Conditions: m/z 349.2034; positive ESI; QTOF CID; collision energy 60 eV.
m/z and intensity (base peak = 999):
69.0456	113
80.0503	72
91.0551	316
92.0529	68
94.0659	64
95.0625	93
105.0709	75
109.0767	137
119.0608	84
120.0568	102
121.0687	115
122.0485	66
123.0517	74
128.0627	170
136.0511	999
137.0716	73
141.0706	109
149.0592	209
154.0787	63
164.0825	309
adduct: [M+H]+
formula: C21H24N4O
smiles: C12C=C(c3ccccc3)CC(CC1)N2C(=O)Nc1cn(C)nc1C1CC1
